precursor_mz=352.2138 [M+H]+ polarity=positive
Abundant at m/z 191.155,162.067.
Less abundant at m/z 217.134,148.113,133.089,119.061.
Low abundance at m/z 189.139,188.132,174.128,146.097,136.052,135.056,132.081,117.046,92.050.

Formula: C20H25N5O
Rdbe: 11
Smiles: Cc1cccc(N2CCN(C(=O)Nc3ccc(C4CC4)nn3)CC2)c1C
Instrument: Bruker timsTOF Pro 2
Collision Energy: 40 eV
Ccs: 197.9
